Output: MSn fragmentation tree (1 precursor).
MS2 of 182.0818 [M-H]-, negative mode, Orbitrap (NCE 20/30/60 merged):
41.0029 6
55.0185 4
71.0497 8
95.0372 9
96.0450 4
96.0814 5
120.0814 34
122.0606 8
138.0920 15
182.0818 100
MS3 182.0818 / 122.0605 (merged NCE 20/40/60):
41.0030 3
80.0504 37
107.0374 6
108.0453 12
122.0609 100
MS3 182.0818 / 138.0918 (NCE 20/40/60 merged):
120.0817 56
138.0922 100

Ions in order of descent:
C9H12NO3-, minus C2H4O2 gives C7H8NO-
C9H12NO3-, minus CO2 gives C8H12NO-
Composition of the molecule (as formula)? C9H13NO3
Structural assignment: Cc1noc(C)c1C(C)CC(=O)O
